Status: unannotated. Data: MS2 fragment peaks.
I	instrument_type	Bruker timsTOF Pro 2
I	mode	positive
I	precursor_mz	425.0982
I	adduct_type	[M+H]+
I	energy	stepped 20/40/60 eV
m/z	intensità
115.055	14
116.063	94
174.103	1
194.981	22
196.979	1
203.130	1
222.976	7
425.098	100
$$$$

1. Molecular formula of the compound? C21H21BrN4O
2. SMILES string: O=C(N1CCCC(c2nnc3ccccn23)C1)C1(c2ccccc2Br)CC1
